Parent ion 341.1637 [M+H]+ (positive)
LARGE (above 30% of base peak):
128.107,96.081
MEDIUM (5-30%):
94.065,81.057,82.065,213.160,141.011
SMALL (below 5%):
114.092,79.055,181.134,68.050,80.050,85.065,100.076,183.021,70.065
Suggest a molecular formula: C17H25ClN2O3
Assign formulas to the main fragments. 128.107 C7H14NO+; 96.081 C6H10N+; 94.065 C6H8N+
Propose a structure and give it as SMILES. COC1CC(CN(C)C(=O)CCOc2ccccc2Cl)N(C)C1
Which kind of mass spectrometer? Bruker timsTOF Pro 2
Energy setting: 40 eV
Collision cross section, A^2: 174.8
